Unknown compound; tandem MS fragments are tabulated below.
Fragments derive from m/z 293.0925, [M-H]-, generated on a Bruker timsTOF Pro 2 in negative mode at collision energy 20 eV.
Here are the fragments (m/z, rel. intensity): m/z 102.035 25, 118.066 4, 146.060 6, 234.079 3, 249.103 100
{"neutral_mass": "294.1004", "precursor_ion": "C17H13N2O3-", "fragments": "249.103 C16H13N2O-, 234.079 C15H10N2O-, 146.060 C9H8NO-, 118.066 C8H8N-, 102.035 C7H4N-", "neutral_losses": "CO2 (carbon dioxide) to 249.103", "formula": "C17H14N2O3", "rdbe": "12", "groups": "carboxylic acid, amide, nitrile, benzene ring", "smiles": "CC(NC(=O)c1cccc(C#N)c1)(C(=O)O)c1ccccc1"}
